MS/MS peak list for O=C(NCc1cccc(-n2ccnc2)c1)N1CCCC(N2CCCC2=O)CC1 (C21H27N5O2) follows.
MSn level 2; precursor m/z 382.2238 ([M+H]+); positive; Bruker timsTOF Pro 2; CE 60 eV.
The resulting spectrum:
- INTENSE: 200.082 96.045 138.092 158.084
- MODERATE: 86.060 157.077 95.086 181.098 209.130 81.070 98.096 124.076 110.097 130.065 79.054 70.065
